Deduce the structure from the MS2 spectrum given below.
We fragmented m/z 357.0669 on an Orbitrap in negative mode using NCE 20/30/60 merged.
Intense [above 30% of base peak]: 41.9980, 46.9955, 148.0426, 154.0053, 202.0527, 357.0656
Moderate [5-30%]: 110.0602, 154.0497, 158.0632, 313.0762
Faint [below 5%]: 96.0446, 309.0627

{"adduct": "[M-H]-", "formula": "C15H19ClN2O4S", "smiles": "CSCCC(NC(=O)CCNC(=O)c1ccc(Cl)cc1)C(=O)O"}
